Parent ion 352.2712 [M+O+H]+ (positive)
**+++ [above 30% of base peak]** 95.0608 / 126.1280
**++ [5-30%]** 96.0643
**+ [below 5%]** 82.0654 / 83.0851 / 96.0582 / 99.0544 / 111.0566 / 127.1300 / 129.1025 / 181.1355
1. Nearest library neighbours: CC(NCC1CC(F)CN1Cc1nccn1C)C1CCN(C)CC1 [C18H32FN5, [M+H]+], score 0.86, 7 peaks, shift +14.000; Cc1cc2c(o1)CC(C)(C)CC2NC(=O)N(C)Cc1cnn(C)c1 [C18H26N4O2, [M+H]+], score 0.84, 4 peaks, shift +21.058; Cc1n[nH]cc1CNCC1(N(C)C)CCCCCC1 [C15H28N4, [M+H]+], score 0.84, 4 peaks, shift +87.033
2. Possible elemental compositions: C18H33N5O (+1.5 ppm), C17H38ClN3O (-4.0 ppm), C15H37N5OS (-8.6 ppm); 7 CHNOPSFCl formulas within 10 ppm
3. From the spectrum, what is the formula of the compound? C18H33N5O
4. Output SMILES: CCCN(Cc1cnn(C)c1)C(=O)NCCN1CC(C)CC(C)C1
5. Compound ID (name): 1-[2-(3,5-dimethylpiperidin-1-yl)ethyl]-3-[(1-methyl-1H-pyrazol-4-yl)methyl]-3-propylurea
6. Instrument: Bruker timsTOF Pro 2
7. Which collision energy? 60 eV
8. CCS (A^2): 188.3
